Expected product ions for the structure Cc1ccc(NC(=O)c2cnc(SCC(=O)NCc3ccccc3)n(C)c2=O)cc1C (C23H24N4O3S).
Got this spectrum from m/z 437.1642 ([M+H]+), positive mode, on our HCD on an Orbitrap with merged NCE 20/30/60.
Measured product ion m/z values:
[
54.034 : 0.04 <C3H4N+>
91.054 : 0.45 <C7H7+>
107.049 : 0.10
135.091 : 0.04
148.075 : 0.04 <C9H10NO+>
177.102 : 0.04
201.033 : 0.07
202.086 : 0.09
211.017 : 0.04 <C8H7N2O3S+>
218.081 : 0.03
238.101 : 0.06
316.075 : 0.12
330.091 : 0.61 <C16H16N3O3S+>
334.086 : 1.00
419.153 : 0.04 <C23H23N4O2S+>
437.164 : 0.14 <C23H25N4O3S+>
]
